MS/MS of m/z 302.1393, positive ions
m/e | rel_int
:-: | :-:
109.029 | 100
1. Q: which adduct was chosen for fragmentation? [M+H]+
2. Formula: C17H19NO4
3. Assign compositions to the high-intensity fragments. 109.029 C6H5O2+
4. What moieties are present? ester, amide, methoxy, benzene ring, furan
5. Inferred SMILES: O=C(c1ccoc1C)N(CCC(=O)OC)c1ccccc1C
6. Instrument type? Bruker timsTOF Pro 2
7. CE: 40 eV
8. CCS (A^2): 164.1
